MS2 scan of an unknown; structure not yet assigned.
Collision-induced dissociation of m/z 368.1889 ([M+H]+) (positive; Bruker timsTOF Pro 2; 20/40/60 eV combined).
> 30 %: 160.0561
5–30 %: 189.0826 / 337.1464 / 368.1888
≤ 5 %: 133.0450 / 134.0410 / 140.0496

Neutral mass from [M+H]+: 368.1889 - 1.0073 = 367.1816 Da.
Note: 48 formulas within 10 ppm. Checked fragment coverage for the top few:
C17H23F2N5O2 -1.0 ppm, 90%
C20H22FN5O +2.1 ppm, 98%
C18H27FN3O2P -2.4 ppm, 92%
C20H30FNS2 +3.4 ppm, 88%
C17H26FN5OS -7.0 ppm, 90%
Looks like C20H22FN5O is the answer: fragments fit, +2.1 ppm, RDBE 12.
Explaining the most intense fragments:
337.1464 C19H18FN4O+, loss of methylamine (CH5N)
189.0826 C11H10FN2+, loss of C9H13N3O
160.0561 C10H7FN+, loss of C10H16N4O
Which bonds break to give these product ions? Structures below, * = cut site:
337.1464 *C(=O)CC(CNCc1ccc(F)c2cccnc12)C(*)c1cnn(C)c1
189.0826 *CNCc1ccc(F)c2cccnc12
160.0561 *Cc1ccc(F)c2cccnc12
In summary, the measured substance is CN1C(=O)CC(CNCc2ccc(F)c3cccnc23)C1c1cnn(C)c1, of composition C20H22FN5O.
